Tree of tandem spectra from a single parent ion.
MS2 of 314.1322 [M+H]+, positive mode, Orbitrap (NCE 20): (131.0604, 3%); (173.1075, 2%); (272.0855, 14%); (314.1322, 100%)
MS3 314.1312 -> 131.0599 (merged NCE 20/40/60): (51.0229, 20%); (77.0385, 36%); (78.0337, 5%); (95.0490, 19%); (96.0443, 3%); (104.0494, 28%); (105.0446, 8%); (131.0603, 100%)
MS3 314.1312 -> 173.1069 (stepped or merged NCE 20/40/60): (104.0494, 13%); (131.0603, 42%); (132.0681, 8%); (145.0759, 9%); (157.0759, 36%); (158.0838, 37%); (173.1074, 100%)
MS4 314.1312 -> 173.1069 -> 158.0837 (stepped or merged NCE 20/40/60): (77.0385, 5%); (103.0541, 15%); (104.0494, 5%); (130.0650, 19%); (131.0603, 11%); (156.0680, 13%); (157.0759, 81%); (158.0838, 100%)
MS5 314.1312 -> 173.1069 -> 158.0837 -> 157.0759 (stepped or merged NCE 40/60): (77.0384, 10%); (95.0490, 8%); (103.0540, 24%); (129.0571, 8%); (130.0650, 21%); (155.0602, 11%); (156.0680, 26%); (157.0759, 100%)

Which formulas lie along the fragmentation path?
C17H20N3OS+ -(C9H13NOS)-> C8H7N2+
C17H20N3OS+ -(C6H7NOS)-> C11H13N2+ -(CH3)-> C10H10N2+ -(H)-> C10H9N2+
- From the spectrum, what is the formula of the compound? C17H19N3OS
- Write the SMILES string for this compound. Cc1ccc(C(=O)NCc2ccc3c(c2)ncn3C(C)C)s1
- Name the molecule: 5-METHYL-N-{[1-(PROPAN-2-YL)-1H-1,3-BENZODIAZOL-5-YL]METHYL}THIOPHENE-2-CARBOXAMIDE
